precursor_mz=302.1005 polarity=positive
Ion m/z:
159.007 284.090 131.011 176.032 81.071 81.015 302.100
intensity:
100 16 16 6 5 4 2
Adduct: [M+H]+
Neutral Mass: 301.0926
Candidate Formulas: C11H24ClNO2S2 (-1.6 ppm), C14H14F3NO3 (+2.1 ppm), C20H15NS (+2.3 ppm), C7H20ClN7S2 (+7.3 ppm); 45 CHNOPSFCl formulas within 10 ppm
Formula: C14H14F3NO3
Groups: carboxylic acid, amide, benzene ring, aryl fluoride
Name: 4-(2,3,4-trifluorobenzamido)cyclohexane-1-carboxylic acid
Smiles: O=C(NC1CCC(C(=O)O)CC1)c1ccc(F)c(F)c1F
Instrument: Bruker timsTOF Pro 2
Collision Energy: 20/40/60 eV combined
Ccs: 161.5
